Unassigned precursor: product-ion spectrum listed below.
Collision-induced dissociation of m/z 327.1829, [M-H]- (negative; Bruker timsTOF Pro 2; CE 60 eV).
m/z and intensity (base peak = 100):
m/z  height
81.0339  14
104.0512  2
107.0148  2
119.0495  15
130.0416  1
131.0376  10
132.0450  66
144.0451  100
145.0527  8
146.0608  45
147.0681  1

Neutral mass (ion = [M-H]-): 327.1829 + 1.0073 = 328.1902 Da.
Of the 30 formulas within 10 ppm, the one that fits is C18H24N4O2 (+0.8 ppm, RDBE 9).
Subformula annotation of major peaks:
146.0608 C9H8NO-, loss of C9H15N3O
145.0527 C7H5N4-, loss of C11H18O2
144.0451 C9H6NO-, loss of C9H17N3O
132.0450 C8H6NO-, loss of C10H17N3O
131.0376 C6H3N4-, loss of C12H20O2
119.0495 C8H7O-, loss of C10H16N4O
Substructures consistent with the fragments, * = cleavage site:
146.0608 *Oc1cccc2c1CCN(*)C2
144.0451 *Oc1cccc2c1CCN(*)C2
This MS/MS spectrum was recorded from COc1cccc2c1CCN(C(=O)Nc1cnn(CC(C)C)c1)C2, which has the formula C18H24N4O2.
